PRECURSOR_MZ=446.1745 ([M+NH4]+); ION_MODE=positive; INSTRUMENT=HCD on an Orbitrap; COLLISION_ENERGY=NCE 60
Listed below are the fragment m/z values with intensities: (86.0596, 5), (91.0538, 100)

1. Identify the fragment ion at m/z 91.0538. C7H7+
2. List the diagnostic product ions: 91.0538 = benzyl/tropylium
3. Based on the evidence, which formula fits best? C22H24N2O5S
4. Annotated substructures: amide, sulfonamide, benzene ring, morpholine
5. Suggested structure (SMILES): CCN1C(C(=O)N2CCOCC2)=C(OCc2ccccc2)c2ccccc2S1(=O)=O
